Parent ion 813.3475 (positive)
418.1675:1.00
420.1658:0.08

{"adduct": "[2M+Na]+", "formula": "C21H25N5OS", "precursor_ion": "C42H50N10NaO2S2+", "instrument": "Bruker timsTOF Pro 2", "collision_energy": "stepped 20/40/60 eV", "ccs": "280.0"}
